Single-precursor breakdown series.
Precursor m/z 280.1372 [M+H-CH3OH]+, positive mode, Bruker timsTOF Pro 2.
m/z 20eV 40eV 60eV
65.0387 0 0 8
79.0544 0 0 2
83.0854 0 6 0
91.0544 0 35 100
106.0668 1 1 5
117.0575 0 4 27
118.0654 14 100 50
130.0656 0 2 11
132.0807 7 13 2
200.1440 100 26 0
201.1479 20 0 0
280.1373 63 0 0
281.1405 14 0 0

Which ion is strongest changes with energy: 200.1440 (C14H18N+) at the low end, 91.0544 (C7H7+) at the high end.
Formula: C16H25NO3S
Smiles: COC(CNc1ccccc1CS(C)(=O)=O)C1CCCC1
